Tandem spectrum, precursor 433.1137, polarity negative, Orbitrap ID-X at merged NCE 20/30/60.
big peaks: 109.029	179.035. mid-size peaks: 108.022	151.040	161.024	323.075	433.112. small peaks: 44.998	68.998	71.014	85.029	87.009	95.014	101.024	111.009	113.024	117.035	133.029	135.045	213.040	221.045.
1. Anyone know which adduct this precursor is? [M-H]-
2. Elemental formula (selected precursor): C21H21O10-
3. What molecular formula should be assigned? C21H22O10
4. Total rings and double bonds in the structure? 11
5. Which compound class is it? Saccharolipids
6. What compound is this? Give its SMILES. O=C1C=CC(O)(C=CC(=O)OCC2OC(Oc3ccc(O)cc3)C(O)C(O)C2O)C=C1
7. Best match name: Robustaside D
8. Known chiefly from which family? Proteaceae
